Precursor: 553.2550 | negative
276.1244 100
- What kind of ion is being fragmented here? [2M-H]-
- Neutral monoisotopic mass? 277.1314
- Chemical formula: C15H19NO4
- Annotated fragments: 276.1244 C15H18NO4-
- Instrument: Bruker timsTOF Pro 2
- Collision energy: 20 eV
- CCS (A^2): 230.0
